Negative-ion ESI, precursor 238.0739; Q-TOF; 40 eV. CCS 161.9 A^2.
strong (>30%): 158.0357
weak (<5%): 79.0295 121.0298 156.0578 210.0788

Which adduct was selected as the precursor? [M-H]-
What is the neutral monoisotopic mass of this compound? 239.0807
Based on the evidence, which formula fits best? C12H9N5O
What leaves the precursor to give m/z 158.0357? C4H4N2
Total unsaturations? 11
Name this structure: N-(1H-1,3-benzodiazol-2-yl)pyrimidine-4-carboxamide
Structural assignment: O=C(Nc1nc2ccccc2[nH]1)c1ccncn1
